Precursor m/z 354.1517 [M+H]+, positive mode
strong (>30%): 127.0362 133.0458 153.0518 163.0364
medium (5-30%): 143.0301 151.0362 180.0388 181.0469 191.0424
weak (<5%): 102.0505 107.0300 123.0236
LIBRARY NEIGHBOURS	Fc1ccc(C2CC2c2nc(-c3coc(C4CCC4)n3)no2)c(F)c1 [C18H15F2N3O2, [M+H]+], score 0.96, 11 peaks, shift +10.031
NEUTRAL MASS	353.1439
FORMULA	C18H21F2NO4
PRECURSOR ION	C18H22F2NO4+
GROUPS	carboxylic acid, amide, benzene ring, aryl fluoride
SMILES	O=C(O)CCN(C(=O)C1CC1c1ccc(F)c(F)c1)C1CCOCC1
NAME	3-{1-[2-(3,4-difluorophenyl)cyclopropyl]-N-(oxan-4-yl)formamido}propanoic acid
INSTRUMENT	Bruker timsTOF Pro 2
COLLISION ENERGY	60 eV
CCS	182.1
